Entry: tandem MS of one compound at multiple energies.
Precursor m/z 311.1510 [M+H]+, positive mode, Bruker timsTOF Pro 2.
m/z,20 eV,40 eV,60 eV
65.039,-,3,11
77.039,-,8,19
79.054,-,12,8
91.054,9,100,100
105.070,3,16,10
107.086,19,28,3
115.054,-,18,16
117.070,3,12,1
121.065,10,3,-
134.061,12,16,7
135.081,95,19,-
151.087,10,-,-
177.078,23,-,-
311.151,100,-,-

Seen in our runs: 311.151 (C17H19N4O2+) tops the low-energy scan, 91.054 (C7H7+) tops the high-energy scan.
{"fragments": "177.078 C8H9N4O+; 135.081 C9H11O+; 121.065 C8H9O+; 117.070 C9H9+; 115.054 C9H7+; 107.086 C8H11+; 105.070 C8H9+; 91.054 C7H7+", "formula": "C17H18N4O2", "smiles": "COc1cccc(-c2nnn(CCOc3ccc(C)cc3)n2)c1"}
